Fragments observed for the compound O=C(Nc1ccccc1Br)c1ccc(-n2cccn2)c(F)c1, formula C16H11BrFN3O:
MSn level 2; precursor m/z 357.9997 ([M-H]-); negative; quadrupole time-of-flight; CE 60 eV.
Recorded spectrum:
> 30 %: 78.919 [Br-], 114.035
5–30 %: 141.044 [C9H5N2-]
